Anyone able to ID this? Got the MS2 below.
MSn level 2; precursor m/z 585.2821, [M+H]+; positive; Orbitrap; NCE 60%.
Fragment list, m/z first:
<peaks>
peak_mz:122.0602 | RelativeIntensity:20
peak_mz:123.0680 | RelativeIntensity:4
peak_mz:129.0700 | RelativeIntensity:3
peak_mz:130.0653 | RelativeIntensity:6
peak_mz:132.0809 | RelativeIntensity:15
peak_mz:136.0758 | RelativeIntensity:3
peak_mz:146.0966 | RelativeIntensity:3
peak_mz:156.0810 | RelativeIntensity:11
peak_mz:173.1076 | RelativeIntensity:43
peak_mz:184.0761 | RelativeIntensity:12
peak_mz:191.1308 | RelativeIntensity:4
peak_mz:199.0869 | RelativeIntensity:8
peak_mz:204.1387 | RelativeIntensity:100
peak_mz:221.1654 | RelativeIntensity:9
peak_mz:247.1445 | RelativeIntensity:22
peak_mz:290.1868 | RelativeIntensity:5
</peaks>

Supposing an [M+H]+ ion, M works out to 585.2821 - 1.0073 = 584.2748 Da.
For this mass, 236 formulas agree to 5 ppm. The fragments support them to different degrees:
C23H38FN10O5P 0.0 ppm, 100%
C32H36N6O5 +0.2 ppm, 100%
C24H38ClFN10O4 -0.3 ppm, 100%
Result: C32H36N6O5 (+0.2 ppm, RDBE 18). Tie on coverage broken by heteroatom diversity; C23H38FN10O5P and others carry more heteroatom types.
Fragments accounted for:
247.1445 C14H19N2O2+, loss of C18H18N4O3
221.1654 C13H21N2O+, loss of C19H16N4O4
204.1387 C13H18NO+, loss of C19H19N5O4
199.0869 C12H11N2O+, loss of C20H26N4O4
184.0761 C12H10NO+, loss of C20H27N5O4
173.1076 C11H13N2+, loss of C21H24N4O5
156.0810 C11H10N+, loss of C21H27N5O5
132.0809 C9H10N+, loss of C23H27N5O5
122.0602 C7H8NO+, loss of C25H29N5O4
Substructure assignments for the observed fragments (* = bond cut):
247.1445 *C(=O)NCC1(c2ccc(OC)cn2)CCCCC1
221.1654 *NCC1(c2ccc(OC)cn2)CCCCC1
204.1387 *CC1(c2ccc(OC)cn2)CCCCC1
184.0761 *C(=O)C(*)(C)Cc1c[nH]c2ccccc12
Molecule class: Carboxylic acids and derivatives / Amino acids, peptides, and analogues
What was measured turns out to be COc1ccc(C2(CNC(=O)C(C)(Cc3c[nH]c4ccccc34)NC(=O)Nc3ccc([N+](=O)[O-])cc3)CCCCC2)nc1, i.e. C32H36N6O5.
